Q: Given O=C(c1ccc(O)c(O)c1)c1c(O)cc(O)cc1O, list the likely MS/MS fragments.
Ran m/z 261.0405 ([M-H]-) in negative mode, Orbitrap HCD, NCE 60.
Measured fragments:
41.003 2
63.023 17
65.003 36
83.013 16
107.013 21
108.021 3
109.029 100
151.003 8
